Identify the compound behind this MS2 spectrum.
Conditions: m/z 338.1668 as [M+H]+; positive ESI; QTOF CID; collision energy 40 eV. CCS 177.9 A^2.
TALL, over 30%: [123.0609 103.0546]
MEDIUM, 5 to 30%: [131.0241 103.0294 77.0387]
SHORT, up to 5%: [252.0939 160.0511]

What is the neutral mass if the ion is [M+H]+? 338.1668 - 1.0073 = 337.1595 Da.
formula_candidates=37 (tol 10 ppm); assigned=C20H20FN3O; error=+1.4 ppm; rdbe=12
The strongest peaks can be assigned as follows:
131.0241 C7H3N2O+, loss of C13H18FN
123.0609 C8H8F+, loss of C12H13N3O
103.0546 C8H7+, loss of C12H14FN3O
103.0294 C6H3N2+, loss of C14H18FNO
77.0387 C6H5+, loss of C14H16FN3O; phenyl
Rough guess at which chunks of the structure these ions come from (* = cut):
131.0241 *C(=O)c1ccc(C#N)cn1
123.0609 *CCc1cccc(F)c1
103.0546 *CCc1cccc(*)c1
103.0294 *c1ccc(C#N)cn1
Here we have 5-cyano-N-cyclopentyl-N-[2-(3-fluorophenyl)ethyl]pyridine-2-carboxamide, C20H20FN3O, whose SMILES is N#Cc1ccc(C(=O)N(CCc2cccc(F)c2)C2CCCC2)nc1.
